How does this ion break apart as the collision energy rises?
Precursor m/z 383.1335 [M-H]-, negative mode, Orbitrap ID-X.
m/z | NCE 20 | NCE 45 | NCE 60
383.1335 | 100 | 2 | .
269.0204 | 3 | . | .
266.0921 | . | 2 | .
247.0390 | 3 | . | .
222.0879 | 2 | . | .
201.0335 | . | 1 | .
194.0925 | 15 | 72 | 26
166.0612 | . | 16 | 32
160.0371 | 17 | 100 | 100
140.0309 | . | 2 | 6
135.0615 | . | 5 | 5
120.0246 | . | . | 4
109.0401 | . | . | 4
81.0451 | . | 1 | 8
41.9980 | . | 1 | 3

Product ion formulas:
194.0925 C9H12N3O2-
Provide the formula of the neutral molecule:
C17H19F3N4O3
What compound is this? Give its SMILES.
CN1C(=O)NC2(CCN(CC(=O)Nc3ccccc3C(F)(F)F)CC2)C1=O
